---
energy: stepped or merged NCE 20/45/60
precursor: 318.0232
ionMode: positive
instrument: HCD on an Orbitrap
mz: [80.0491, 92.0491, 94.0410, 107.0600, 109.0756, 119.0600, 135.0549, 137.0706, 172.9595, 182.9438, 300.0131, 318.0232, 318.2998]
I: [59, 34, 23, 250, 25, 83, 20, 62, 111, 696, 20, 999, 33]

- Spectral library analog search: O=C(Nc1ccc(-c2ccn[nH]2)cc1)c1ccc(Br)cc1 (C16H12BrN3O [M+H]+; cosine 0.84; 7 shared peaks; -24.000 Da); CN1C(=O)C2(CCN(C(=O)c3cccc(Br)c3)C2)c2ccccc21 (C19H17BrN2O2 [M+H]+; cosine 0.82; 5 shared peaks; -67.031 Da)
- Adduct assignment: [M+H]+
- what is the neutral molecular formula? C14H12BrN3O
- Identify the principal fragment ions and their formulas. 182.9438 C7H4BrO+; 119.0600 C7H7N2+; 107.0600 C6H7N2+; 92.0491 C6H6N+
- SMILES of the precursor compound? O=C(c1cccc(Br)c1)N1CCc2ncncc2C1
